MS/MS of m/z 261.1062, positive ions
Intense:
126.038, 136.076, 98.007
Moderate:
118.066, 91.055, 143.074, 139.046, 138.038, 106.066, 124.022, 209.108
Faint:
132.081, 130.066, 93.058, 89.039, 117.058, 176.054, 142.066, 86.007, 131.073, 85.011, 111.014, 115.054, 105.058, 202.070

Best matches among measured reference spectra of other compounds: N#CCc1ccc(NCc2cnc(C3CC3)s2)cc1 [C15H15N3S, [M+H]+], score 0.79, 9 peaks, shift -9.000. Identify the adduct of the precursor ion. [M+H]+. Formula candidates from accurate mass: C10H19ClF2O3 (-0.6 ppm), C8H15F3N2O4 (+2.0 ppm), C14H16N2OS (+2.3 ppm), C16H17ClO (+8.2 ppm), C15H17O2P (+8.9 ppm); 24 CHNOPSFCl formulas within 10 ppm. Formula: C14H16N2OS. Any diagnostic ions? 91.055 = benzyl/tropylium. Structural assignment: c1nc(C2CC2)sc1CNc1cccc(CO)c1. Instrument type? Bruker timsTOF Pro 2. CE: 40 eV. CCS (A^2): 161.7.
